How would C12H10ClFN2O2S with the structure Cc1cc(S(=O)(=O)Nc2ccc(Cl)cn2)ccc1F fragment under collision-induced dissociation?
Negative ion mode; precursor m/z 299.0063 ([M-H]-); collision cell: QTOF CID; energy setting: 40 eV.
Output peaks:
<pre>
90.022 2 <C5H2N2->
124.990 5 <C5H2ClN2->
125.040 8
125.999 9
127.007 100 <C5H4ClN2->
148.056 2
172.057 4
199.067 19
235.044 4
299.005 9 <C12H9ClFN2O2S->
</pre>
